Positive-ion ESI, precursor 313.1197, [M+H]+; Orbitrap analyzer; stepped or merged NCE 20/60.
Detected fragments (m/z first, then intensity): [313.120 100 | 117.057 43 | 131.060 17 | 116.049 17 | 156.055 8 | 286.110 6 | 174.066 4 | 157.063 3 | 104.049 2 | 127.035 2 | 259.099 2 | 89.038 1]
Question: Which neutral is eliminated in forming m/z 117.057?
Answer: C10H6N5
Question: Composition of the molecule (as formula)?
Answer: C18H12N6
Question: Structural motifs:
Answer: benzene ring, pyridine, indole, pyrimidine
Question: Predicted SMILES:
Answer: c1cncc(-c2ccnc3nc(-c4c[nH]c5ccccc45)nn23)c1
